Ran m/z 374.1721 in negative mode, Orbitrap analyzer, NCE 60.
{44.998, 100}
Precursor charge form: [M+HCOO]-
Neutral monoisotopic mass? 329.1739
Formula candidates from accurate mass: C18H23N3O3 (-0.1 ppm), C9H25FN7O3P (-0.5 ppm), C10H27N5O5S (+1.8 ppm), C13H26F3N3OS (-2.9 ppm), C12H29Cl2N5O (-3.1 ppm); 16 CHNOPSFCl formulas within 5 ppm
Write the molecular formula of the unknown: C18H23N3O3
Rings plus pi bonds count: 9
Enter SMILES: C1COCCN1C(CNC(=O)NCc1ccccc1)c1ccco1
